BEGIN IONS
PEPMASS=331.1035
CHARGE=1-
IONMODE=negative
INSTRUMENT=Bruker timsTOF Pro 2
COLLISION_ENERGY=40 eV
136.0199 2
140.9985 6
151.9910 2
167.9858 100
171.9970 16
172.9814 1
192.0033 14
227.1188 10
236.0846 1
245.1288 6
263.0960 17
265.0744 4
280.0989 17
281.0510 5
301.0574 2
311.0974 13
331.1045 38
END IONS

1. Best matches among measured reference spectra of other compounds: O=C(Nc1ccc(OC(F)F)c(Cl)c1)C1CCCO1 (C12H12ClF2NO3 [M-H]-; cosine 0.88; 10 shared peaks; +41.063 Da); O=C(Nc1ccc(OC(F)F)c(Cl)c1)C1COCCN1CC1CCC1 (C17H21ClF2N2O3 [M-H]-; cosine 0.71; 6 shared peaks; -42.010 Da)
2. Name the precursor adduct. [M-H]-
3. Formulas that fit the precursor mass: C15H19ClF2N2O2 (+1.4 ppm), C15H16N4O5 (-3.9 ppm), C11H26ClN2O3PS (+5.3 ppm), C15H22ClFN2OS (-5.3 ppm), C21H17ClN2 (+8.3 ppm); 71 CHNOPSFCl formulas within 10 ppm
4. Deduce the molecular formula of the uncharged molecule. C15H19ClF2N2O2
5. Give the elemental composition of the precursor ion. C15H18ClF2N2O2-
6. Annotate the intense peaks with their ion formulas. 280.0989 C14H17ClN2O2-, 263.0960 C14H16ClN2O-, 167.9858 C7H3ClNO2-
7. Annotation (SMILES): CC1CC(C(=O)Nc2ccc(OC(F)F)c(Cl)c2)CCN1C
